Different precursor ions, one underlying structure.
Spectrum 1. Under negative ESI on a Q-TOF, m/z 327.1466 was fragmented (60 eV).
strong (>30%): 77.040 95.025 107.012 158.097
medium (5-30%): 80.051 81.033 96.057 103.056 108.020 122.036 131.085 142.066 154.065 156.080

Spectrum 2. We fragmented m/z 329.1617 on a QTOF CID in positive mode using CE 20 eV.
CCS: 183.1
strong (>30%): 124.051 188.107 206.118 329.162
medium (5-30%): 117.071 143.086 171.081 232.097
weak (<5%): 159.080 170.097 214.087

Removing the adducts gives 328.1539 from 327.1466 as [M-H]-, 328.1544 from 329.1617 as [M+H]+.
formula	C17H20N4O3
fragments	from the [M+H]+ precursor, 232.097 C13H14NO3+; 206.118 C12H16NO2+; 188.107 C12H14NO+; 143.086 C11H11+; 124.051 C5H6N3O+
smiles	Cn1cc(NC(=O)N2CCC(c3ccccc3C(=O)O)CC2)cn1
